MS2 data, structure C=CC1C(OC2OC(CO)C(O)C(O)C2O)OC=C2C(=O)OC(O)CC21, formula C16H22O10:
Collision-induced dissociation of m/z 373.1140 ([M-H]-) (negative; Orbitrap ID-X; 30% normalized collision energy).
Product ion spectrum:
97.0288 (100, C5H5O2-), 89.0237 (84, C3H5O3-), 59.0132 (83, C2H3O2-), 149.0599 (60, C9H9O2-), 69.0339 (60, C4H5O-), 193.0495 (58, C10H9O4-), 101.0237 (50, C4H5O3-), 71.0132 (48, C3H3O2-), 119.0342 (36, C4H7O4-), 113.0237 (29, C5H5O3-), 123.0444 (21, C7H7O2-), 93.0339 (18, C6H5O-), 141.0186 (8, C6H5O4-), 105.0339 (7, C7H5O-), 143.0340 (6, C6H7O4-), 41.0027 (6, C2HO-), 373.1134 (6, C16H21O10-), 43.0184 (6, C2H3O-), 167.0704 (5, C9H11O3-), 121.0651 (5, C8H9O-)
